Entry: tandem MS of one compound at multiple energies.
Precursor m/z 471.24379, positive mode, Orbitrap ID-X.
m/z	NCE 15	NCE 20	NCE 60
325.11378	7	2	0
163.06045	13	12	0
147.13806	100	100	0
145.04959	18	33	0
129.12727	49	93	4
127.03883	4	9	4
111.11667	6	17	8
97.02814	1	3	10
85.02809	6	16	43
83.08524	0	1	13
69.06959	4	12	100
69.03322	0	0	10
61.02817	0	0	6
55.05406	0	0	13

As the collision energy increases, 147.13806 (C8H19O2+) gives way to 69.06959 (C5H9+) as the dominant ion.
{"adduct": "[M+H]+", "fragments": "163.06045 C6H11O5+; 147.13806 C8H19O2+; 145.04959 C6H9O4+; 129.12727 C8H17O+; 111.11667 C8H15+; 85.02809 C4H5O2+; 83.08524 C6H11+; 69.06959 C5H9+", "formula": "C20H38O12", "smiles": "CC(C)CCC(O)CCOC1OC(CO)C(O)C(O)C1OC1OC(CO)C(O)C(O)C1O"}
